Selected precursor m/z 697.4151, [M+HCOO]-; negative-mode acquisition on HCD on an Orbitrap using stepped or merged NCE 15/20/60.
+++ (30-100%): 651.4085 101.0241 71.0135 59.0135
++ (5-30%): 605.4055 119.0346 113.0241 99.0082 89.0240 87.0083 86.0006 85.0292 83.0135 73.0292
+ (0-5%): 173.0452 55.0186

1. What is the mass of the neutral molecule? 652.4186
2. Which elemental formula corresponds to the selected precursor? C37H61O12-
3. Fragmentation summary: 651.4085 C36H59O10-; 101.0241 C4H5O3-; 89.0240 C3H5O3-; 71.0135 C3H3O2-; 59.0135 C2H3O2-
4. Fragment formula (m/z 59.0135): C2H3O2-
5. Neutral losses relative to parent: CH2O2 (formic acid from the adduct) to 651.4085
6. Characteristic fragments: 113.0241 = hexuronic-acid or hexose ring fragment; 59.0135 = acetate or sugar cross-ring ion
7. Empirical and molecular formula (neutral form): C36H60O10
8. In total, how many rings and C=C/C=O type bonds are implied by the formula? 7
9. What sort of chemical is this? Prenol lipids / Terpene glycosides
10. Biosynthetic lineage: Terpenoids; Triterpenoids
11. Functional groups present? carboxylic acid; alcohol; glycoside; steroid-type tetracycle
12. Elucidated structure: CC(O)(C(=O)O)C1CCC2(C)C1CCC1(C)C2CCC2C3(C)CCC(O)C(C)(COC4OC(CO)C(O)C(O)C4O)C3CCC21C
13. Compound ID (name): Fumihopaside A
14. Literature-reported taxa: Aspergillus fumigatus
